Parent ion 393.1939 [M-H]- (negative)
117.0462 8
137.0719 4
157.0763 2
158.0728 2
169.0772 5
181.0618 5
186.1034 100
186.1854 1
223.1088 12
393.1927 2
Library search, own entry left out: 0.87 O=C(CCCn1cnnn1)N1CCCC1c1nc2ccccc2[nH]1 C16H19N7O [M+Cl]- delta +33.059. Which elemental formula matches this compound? C22H26N4O3. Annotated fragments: 223.1088 C11H15N2O3-; 186.1034 C11H12N3-; 117.0462 C7H5N2-. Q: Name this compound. propan-2-yl 5-[2-(1H-1,3-benzodiazol-2-yl)pyrrolidine-1-carbonyl]-2,4-dimethyl-1H-pyrrole-3-carboxylate. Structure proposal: Cc1[nH]c(C(=O)N2CCCC2c2nc3ccccc3[nH]2)c(C)c1C(=O)OC(C)C. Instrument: Bruker timsTOF Pro 2. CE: 40 eV. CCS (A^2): 203.2.
